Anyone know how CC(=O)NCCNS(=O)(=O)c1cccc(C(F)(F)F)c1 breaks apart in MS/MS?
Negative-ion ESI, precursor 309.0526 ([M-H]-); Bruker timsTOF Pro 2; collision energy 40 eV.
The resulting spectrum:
```
267.0414|18.4 "C9H10F3N2O2S-"
223.9991|88.7
208.9884|7.0
203.0803|7.2
174.0540|3.1
161.0218|4.4
160.0375|100.0
145.0271|9.9 "C7H4F3-"
```
Ion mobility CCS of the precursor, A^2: 167.5
